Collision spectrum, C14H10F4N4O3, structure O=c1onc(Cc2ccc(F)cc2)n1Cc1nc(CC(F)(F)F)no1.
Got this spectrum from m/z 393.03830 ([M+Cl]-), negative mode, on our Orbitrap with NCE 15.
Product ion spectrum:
msms = [(357.06195, 52), (313.07217, 16), (165.02847, 100), (134.04155, 53), (41.99850, 31)]
